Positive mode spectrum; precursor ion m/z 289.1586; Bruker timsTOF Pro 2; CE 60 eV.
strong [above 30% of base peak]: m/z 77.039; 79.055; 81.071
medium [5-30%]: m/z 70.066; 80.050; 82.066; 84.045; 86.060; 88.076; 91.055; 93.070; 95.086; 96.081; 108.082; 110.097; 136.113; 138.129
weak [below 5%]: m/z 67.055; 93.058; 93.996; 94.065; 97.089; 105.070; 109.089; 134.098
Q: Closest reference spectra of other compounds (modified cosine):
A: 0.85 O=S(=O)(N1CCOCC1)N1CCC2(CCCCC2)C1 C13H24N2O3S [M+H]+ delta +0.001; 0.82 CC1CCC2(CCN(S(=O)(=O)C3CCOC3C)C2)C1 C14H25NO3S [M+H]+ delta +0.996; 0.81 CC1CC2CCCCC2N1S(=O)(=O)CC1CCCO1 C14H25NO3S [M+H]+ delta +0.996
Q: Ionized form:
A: [M+H]+
Q: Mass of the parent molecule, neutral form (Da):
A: 288.1508
Q: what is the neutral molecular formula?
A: C13H24N2O3S
Q: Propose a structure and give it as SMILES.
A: O=S(=O)(N1CCOCC1)N1CCCC1C1CCCC1
